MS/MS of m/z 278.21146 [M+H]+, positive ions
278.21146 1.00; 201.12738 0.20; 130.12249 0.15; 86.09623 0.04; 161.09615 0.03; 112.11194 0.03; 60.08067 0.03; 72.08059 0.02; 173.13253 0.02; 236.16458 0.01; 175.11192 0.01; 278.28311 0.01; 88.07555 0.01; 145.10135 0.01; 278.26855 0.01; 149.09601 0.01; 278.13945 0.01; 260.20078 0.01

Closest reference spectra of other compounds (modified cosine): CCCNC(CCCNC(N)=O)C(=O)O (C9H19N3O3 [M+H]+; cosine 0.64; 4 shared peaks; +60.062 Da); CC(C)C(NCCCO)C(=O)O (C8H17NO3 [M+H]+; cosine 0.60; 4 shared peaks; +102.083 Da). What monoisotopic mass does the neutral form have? 277.2042. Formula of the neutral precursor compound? C17H27NO2. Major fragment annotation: 201.12738 C14H17O+; 130.12249 C7H16NO+; 86.09623 C5H12N+. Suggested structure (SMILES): Cc1ccc(OCC(O)C(C)NC(C)C)c2c1CCC2. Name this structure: Zenidolol. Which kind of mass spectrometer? Orbitrap ID-X. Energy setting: 20% (normalized).
